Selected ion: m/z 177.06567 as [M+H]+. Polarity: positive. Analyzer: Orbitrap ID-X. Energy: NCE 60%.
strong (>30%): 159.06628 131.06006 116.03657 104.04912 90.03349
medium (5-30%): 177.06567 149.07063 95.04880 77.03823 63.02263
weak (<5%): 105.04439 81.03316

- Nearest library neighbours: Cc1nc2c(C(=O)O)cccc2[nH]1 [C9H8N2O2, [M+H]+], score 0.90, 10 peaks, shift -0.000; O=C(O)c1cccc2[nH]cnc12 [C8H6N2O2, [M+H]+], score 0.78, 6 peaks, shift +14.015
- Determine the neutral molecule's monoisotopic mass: 176.0586
- Formula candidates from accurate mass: C9H8N2O2 (-1.0 ppm), C4H9ClN6 (+3.8 ppm)
- What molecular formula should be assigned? C9H8N2O2
- Substructures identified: carboxylic acid; benzene ring; imidazole
- In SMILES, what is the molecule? Cn1cnc2c(C(=O)O)cccc21
